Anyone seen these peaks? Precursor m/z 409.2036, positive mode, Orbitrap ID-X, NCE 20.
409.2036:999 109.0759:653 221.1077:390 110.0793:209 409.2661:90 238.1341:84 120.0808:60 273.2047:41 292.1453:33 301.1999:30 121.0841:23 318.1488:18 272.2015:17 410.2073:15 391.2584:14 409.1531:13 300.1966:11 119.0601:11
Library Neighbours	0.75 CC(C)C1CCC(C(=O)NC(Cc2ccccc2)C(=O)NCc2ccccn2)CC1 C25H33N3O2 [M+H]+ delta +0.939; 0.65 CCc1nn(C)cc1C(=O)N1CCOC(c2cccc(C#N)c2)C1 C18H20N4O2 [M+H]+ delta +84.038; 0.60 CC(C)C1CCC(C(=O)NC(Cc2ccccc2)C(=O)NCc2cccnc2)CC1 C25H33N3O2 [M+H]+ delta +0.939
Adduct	[M+H]+
Formula	C26H24N4O
Fragments	292.1453 C18H18N3O+; 238.1341 C15H16N3+; 221.1077 C15H13N2+; 120.0808 C8H10N+
Groups	amide, benzene ring, indole, imidazole
Smiles	O=C(CCn1ccc2ccccc21)NC(Cc1ccccc1)c1nc2ccccc2[nH]1
